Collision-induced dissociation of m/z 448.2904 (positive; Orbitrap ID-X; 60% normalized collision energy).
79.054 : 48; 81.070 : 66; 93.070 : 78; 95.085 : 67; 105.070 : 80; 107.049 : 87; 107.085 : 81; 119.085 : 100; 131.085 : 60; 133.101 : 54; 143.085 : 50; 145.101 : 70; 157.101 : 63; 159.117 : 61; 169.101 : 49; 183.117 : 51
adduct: [M+NH4]+
neutral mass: 430.2567
formula: C22H38O8
precursor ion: C22H42NO8+
fragments: 119.085 C9H11+; 107.085 C8H11+; 107.049 C7H7O+; 105.070 C8H9+; 93.070 C7H9+
class: Organooxygen compounds / Carbohydrates and carbohydrate conjugates
smiles: COC1OC(OC)C(O)(CCC2(C)C(C)CCC3(C)C2CC(O)C(O)C32CO2)C1O
